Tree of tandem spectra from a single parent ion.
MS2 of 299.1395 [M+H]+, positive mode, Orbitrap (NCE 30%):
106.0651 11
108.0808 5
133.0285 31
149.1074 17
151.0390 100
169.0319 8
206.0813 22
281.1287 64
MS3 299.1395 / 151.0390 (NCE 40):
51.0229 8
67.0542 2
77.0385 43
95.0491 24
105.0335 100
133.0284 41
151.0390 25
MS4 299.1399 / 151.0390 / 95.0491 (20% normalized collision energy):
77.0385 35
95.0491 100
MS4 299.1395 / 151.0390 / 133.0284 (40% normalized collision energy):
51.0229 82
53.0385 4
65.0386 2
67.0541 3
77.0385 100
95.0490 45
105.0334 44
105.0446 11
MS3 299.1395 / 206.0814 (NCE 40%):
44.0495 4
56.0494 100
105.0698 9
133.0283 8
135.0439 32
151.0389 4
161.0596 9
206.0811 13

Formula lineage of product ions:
C17H19N2O3+, minus C9H12N2 gives C8H7O3+, minus C2O2 gives C6H7O+
C17H19N2O3+, minus C9H12N2 gives C8H7O3+, minus H2O gives C8H5O2+
C17H19N2O3+, minus C6H7N gives C11H12NO3+
{"formula": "C17H18N2O3", "smiles": "O=C(O)c1cccc2c1OCCN(CCc1cccnc1)C2"}
